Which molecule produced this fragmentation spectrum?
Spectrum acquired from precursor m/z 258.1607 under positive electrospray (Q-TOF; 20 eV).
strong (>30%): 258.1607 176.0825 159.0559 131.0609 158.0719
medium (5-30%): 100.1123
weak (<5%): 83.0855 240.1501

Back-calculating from [M+H]+, 258.1607 - 1.0073 yields a neutral mass of 257.1534 Da.
Formula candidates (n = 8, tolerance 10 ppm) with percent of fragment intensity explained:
C7H21ClFN7 +1.3 ppm, 33%
C15H19N3O +2.4 ppm, 100%
C8H16FN9 +8.4 ppm, 24%
Peak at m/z 240.1501: consistent with C15H18N3+ from C15H19N3O, impossible for C7H21ClFN7.
The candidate C15H19N3O wins on explained fragment intensity; error +2.4 ppm, RDBE 8.
Fragment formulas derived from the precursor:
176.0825 C9H10N3O+, loss of C6H10
159.0559 C9H7N2O+, loss of C6H13N
158.0719 C9H8N3+, loss of C6H12O
131.0609 C8H7N2+, loss of C7H13NO
100.1123 C6H14N+, loss of C9H6N2O
Substructures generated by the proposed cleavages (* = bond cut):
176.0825 *NC(=O)Cc1n[nH]c2ccccc12
159.0559 *C(=O)Cc1n[nH]c2ccccc12
131.0609 *Cc1n[nH]c2ccccc12
100.1123 *NC1CCCCC1
Output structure C1CCCCC1NC(=O)Cc1n[nH]c2ccccc12, formula C15H19N3O.
